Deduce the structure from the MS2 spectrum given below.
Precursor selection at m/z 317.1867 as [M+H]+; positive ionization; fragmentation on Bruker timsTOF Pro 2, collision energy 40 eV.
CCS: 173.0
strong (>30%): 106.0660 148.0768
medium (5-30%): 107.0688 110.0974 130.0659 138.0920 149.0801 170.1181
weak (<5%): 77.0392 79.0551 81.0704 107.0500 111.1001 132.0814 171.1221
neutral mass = 316.1787
precursor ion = C18H25N2O3+
fragments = 170.1181 C9H16NO2+, 148.0768 C9H10NO+, 138.0920 C8H12NO+, 110.0974 C7H12N+, 106.0660 C7H8N+
formula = C18H24N2O3
rdbe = 8
groups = ester; amide; methoxy; tertiary amine; benzene ring; pyrrolidine
smiles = COC(=O)C12CCCC1CN(Cc1ccccc1NC(C)=O)C2
